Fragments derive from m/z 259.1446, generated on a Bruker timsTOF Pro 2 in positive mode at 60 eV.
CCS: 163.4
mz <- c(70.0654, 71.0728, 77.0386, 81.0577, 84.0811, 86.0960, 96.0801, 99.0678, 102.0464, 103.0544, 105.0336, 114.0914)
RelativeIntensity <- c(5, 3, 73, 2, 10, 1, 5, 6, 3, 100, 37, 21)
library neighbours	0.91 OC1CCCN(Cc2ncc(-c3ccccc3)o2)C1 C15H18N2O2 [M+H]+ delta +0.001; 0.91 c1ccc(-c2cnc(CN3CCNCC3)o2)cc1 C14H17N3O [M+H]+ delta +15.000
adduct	[M+H]+
formula	C15H18N2O2
diagnostic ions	77.0386 = phenyl
smiles	CC1CN(Cc2ncc(-c3ccccc3)o2)CCO1
